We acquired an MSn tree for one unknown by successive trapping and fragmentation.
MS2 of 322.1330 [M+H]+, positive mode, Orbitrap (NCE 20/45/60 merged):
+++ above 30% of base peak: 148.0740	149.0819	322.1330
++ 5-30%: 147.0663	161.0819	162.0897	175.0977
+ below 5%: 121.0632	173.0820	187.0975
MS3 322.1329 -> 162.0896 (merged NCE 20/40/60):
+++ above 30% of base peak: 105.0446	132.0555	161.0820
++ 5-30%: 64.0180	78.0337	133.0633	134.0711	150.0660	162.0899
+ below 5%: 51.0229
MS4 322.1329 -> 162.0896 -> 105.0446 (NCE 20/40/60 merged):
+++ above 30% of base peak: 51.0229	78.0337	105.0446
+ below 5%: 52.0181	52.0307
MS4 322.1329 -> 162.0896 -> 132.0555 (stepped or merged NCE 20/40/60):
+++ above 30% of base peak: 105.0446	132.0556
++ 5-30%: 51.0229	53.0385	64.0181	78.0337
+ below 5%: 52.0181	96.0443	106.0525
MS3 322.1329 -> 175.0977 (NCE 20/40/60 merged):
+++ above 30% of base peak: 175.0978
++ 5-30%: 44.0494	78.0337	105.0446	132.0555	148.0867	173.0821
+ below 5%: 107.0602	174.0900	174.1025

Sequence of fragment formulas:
C14H20N5O2S+ -(C6H10NO2S)-> C8H10N4+ -(CH4N)-> C7H6N3+
C14H20N5O2S+ -(C5H9NO2S)-> C9H11N4+
{"formula": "C14H19N5O2S", "smiles": "Cn1ccc2c(N3CCN(S(=O)(=O)C4CC4)CC3)ncnc21"}
